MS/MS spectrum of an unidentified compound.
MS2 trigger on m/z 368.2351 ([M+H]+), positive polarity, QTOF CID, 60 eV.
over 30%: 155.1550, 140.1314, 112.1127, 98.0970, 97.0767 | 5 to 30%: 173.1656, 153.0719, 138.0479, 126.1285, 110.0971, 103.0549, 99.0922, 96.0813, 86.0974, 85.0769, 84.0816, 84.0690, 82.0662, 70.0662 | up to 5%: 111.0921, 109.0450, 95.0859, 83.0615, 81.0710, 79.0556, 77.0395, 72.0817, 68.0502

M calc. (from [M+H]+): 368.2351 - 1.0073 = 367.2278 Da
Taking C19H30FN3O3 from the 32 candidates at 10 ppm (+1.9 ppm error, RDBE 6).
Key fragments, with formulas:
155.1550 C9H19N2+, loss of C10H12FNO3
140.1314 C8H16N2+, loss of C11H15FNO3
112.1127 C7H14N+, loss of C12H17FN2O3
99.0922 C5H11N2+, loss of C14H20FNO3
98.0970 C6H12N+, loss of C13H19FN2O3
97.0767 C5H9N2+, loss of C14H22FNO3
84.0816 C5H10N+, loss of C14H21FN2O3
Assign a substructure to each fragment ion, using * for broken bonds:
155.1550 *N1CCN(CC(*)(C)C)CC1C
99.0922 *N1CCN(*)C(C)C1
97.0767 *N1CCN(*)C(C)C1
So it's COc1ccc(CCNC(=O)N2CCN(CC(C)(C)O)CC2C)cc1F, which fits C19H30FN3O3.
